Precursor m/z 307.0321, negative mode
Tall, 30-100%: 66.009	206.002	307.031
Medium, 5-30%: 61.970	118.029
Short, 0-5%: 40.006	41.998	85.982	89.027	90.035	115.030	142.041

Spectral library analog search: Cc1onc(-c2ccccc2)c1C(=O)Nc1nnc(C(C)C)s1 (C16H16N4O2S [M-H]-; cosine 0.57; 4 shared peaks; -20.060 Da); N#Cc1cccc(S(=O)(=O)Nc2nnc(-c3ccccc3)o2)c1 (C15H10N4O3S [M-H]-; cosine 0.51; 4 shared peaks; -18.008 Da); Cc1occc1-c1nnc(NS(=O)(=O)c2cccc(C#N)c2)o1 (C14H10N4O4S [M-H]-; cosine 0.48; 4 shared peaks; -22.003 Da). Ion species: [M-H]-. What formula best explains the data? C12H12N4O2S2. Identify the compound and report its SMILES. CCCc1nnc(NC2=NS(=O)(=O)c3ccccc32)s1. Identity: N-(5-propyl-1,3,4-thiadiazol-2-yl)-1,2-benzothiazol-3-amine 1,1-dioxide. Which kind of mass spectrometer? Orbitrap ID-X, MSn scans merged into one pseudo-MS2. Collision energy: NCE 20/40/45/60 merged.
